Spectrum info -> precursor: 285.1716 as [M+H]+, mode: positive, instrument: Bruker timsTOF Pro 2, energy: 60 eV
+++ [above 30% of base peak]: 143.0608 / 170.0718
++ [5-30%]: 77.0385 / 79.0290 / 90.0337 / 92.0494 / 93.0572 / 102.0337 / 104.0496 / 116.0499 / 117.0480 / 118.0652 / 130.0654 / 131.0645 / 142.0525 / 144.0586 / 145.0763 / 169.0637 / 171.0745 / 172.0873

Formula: C16H20N4O
Diagnostic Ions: 77.0385 = phenyl
Smiles: c1ccnc(Nc2cccc(C(=O)NC(C)C(C)C)c2)n1
